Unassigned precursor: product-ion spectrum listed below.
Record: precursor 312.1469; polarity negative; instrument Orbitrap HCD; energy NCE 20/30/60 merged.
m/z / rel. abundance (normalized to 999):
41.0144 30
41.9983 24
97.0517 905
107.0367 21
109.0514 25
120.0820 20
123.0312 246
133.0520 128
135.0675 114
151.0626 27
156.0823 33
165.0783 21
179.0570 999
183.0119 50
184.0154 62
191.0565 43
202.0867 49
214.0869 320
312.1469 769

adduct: [M-H]-
formula: C16H19N5O2
groups: amide; lactam; benzene ring
smiles: CCc1ccccc1N1CC(C(=O)Nc2n[nH]c(C)n2)CC1=O
